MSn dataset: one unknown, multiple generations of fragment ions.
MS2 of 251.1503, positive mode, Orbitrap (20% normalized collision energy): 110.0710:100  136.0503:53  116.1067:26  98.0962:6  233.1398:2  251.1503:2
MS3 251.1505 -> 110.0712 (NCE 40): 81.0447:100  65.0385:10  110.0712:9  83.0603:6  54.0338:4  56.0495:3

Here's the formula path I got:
C12H19N4O2+ -(C7H11NO2)-> C5H8N3+
adduct: [M+H]+
formula: C12H18N4O2
smiles: O=C(NCCC1(O)CCC1)NCc1cccnn1
name: 3-[2-(1-hydroxycyclobutyl)ethyl]-1-[(pyridazin-3-yl)methyl]urea
